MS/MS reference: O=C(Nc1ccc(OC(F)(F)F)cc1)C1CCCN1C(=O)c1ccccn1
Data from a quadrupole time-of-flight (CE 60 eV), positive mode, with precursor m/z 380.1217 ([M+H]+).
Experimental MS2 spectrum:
78.0344: 100 C5H4N+
96.0450: 2
106.0291: 29 C6H4NO+
175.0867: 7 C10H11N2O+
Ion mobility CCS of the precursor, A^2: 189.5
